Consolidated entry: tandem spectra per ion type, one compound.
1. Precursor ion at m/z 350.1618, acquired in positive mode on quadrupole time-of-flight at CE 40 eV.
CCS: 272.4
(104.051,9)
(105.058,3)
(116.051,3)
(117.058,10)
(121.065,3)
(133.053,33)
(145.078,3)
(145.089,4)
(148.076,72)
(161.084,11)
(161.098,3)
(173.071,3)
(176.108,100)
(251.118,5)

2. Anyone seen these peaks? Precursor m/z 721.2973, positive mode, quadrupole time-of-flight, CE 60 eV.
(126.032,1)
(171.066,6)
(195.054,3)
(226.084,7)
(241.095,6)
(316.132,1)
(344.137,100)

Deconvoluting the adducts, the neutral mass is 349.1545 from 350.1618 as [M+H]+, 349.1540 from 721.2973 as [2M+Na]+.
Q: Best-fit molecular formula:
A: C19H19N5O2
Q: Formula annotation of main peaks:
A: from the [M+H]+ precursor, 176.108 C11H14NO+; 161.084 C8H9N4+; 148.076 C9H10NO+; 117.058 C8H7N+; 104.051 C7H6N+
Q: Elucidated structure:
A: COc1ccc2c(c1)CCN2C(=O)C(C)n1nnc(-c2ccccc2)n1
